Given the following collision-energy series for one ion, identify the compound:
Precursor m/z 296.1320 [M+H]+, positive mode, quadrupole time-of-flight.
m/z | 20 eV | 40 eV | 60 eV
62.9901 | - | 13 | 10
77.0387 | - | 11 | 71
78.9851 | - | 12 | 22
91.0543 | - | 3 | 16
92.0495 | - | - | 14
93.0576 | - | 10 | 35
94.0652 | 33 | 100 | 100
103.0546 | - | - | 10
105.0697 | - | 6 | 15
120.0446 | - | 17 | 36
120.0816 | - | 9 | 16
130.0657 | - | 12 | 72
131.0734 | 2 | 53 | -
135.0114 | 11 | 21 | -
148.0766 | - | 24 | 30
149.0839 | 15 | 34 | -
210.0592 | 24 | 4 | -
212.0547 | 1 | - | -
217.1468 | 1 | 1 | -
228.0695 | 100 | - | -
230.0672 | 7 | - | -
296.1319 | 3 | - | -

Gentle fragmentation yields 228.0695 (C10H14NO3S+) as the main ion, while stronger fragmentation makes 94.0652 (C6H8N+) the main ion.
Fragmentation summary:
228.0695 C10H14NO3S+, 210.0592 C10H12NO2S+, 149.0839 C9H11NO+, 148.0766 C9H10NO+, 135.0114 C4H7O3S+, 131.0734 C9H9N+, 130.0657 C9H8N+, 120.0816 C8H10N+
Which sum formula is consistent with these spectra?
C15H21NO3S
Q: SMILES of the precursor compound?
CC(C(=O)N(c1ccccc1)C1CCCC1)S(C)(=O)=O
